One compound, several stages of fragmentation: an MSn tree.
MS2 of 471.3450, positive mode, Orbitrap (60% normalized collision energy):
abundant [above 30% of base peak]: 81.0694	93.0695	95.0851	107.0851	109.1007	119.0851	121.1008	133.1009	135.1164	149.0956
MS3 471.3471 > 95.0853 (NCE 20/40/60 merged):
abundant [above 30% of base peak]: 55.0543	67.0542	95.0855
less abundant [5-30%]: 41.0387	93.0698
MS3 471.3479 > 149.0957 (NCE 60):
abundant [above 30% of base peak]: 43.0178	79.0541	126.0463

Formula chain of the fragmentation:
C30H47O4+ -(C23H36O4)-> C7H11+
C30H47O4+ -(C20H34O3)-> C10H13O+
Adduct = [M+H]+
Formula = C30H46O4
Class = Prenol lipids / Triterpenoids
Np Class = Terpenoids; Triterpenoids; Oleanane triterpenoids
Smiles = CC1(C(=O)O)CCC2(C)CCC3(C)C(=CC(=O)C4C5(C)CCC(O)C(C)(C)C5CCC43C)C2C1
